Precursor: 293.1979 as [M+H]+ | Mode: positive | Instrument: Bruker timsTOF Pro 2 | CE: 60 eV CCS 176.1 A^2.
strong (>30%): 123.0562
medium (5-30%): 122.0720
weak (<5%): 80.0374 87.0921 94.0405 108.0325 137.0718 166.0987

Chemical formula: C15H24N4O2
Write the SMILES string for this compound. CCc1cc(C(=O)N2CCN(C3CCOCC3)CC2)[nH]n1
Q: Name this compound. 1-(3-ethyl-1H-pyrazole-5-carbonyl)-4-(oxan-4-yl)piperazine
